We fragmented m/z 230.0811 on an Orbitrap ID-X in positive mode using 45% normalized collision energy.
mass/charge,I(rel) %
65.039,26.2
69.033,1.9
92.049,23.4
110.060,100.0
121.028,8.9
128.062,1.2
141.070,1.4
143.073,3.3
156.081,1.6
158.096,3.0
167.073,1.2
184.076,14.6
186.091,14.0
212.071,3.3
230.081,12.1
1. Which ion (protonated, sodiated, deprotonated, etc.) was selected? [M+H]+
2. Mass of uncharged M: 229.0739
3. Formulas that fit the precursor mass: C13H11NO3 (-0.3 ppm), C8H12ClN5O (+3.4 ppm), C8H14F3NOS (-4.3 ppm); 9 CHNOPSFCl formulas within 5 ppm
4. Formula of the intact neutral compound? C13H11NO3
5. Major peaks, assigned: 186.091 C12H12NO+, 184.076 C12H10NO+, 110.060 C6H8NO+, 92.049 C6H6N+, 65.039 C5H5+
6. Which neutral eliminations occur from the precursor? CO2 (carbon dioxide) to 186.091, CH2O2 (formic acid (or H2O + CO)) to 184.076
7. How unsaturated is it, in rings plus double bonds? 9
8. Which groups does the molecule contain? carboxylic acid; benzene ring; pyridine
9. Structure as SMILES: Cc1cccnc1Oc1ccc(C(=O)O)cc1
